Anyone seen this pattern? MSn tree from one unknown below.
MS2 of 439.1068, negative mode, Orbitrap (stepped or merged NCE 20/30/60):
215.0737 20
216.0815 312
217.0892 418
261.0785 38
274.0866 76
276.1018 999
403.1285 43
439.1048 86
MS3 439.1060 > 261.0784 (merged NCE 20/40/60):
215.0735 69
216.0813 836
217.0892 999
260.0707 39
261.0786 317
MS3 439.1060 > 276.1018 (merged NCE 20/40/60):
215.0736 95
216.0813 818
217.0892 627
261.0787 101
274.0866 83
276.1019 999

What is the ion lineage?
C23H20ClN2O5- -(C9H7ClN2)-> C14H13O5-
Question: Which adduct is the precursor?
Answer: [M-H]-
Question: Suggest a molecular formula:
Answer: C23H21ClN2O5
Question: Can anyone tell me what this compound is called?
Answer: RSL3
Question: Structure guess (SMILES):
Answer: COC(=O)c1ccc(C2c3[nH]c4ccccc4c3CC(C(=O)OC)N2C(=O)CCl)cc1
